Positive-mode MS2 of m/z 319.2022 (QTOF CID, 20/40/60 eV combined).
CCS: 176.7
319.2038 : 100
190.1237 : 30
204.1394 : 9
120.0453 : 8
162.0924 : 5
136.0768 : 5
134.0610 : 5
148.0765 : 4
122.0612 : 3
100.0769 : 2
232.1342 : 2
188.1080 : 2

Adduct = [M+H]+
Formula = C18H26N2O3
Fragments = 204.1394 C13H18NO+, 190.1237 C12H16NO+, 120.0453 C7H6NO+
Diagnostic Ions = 100.0769 = methylene-morpholinium
Smiles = CC1CCCN(c2ccccc2OCC(=O)N2CCOCC2)C1
